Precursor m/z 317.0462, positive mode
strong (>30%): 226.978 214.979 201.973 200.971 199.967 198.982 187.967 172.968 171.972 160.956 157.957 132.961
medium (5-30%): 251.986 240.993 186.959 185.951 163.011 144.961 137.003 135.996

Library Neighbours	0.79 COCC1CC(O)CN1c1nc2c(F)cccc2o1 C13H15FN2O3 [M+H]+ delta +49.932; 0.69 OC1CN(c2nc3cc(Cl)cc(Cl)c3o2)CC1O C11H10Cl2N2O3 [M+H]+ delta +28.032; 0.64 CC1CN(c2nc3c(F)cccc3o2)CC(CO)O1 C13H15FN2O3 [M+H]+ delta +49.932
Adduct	[M+H]+
Candidate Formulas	C11H12F4O4S (-1.0 ppm), C13H14Cl2N2O3 (+2.5 ppm), C11H10ClF5N2O (-4.0 ppm); 88 CHNOPSFCl formulas within 10 ppm
Formula	C13H14Cl2N2O3
Smiles	COC1CC(CO)N(c2nc3cc(Cl)cc(Cl)c3o2)C1
Name	[(2S,4R)-1-(5,7-dichloro-1,3-benzoxazol-2-yl)-4-methoxypyrrolidin-2-yl]methanol
Instrument	Bruker timsTOF Pro 2
Collision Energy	60 eV
Ccs	168.9
